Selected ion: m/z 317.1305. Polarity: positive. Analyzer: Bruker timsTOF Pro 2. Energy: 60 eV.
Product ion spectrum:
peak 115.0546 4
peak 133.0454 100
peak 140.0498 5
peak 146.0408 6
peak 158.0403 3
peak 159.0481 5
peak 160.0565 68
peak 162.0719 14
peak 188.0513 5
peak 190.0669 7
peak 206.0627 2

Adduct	[M+H]+
Formula	C17H17FN2O3
Name	1-(7-fluoro-2-methylquinoline-3-carbonyl)piperidine-2-carboxylic acid
Smiles	Cc1nc2cc(F)ccc2cc1C(=O)N1CCCCC1C(=O)O
